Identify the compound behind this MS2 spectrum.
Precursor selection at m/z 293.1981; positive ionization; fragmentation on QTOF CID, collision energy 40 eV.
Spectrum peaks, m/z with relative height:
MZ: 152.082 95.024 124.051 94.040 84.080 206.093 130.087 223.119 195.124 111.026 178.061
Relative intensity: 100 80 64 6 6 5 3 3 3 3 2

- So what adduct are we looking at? [M+H]+
- Formula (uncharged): C15H24N4O2
- Structure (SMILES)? C1CCN(C(=O)c2ccnn2C(CC)CC)C(C)C(=O)N1
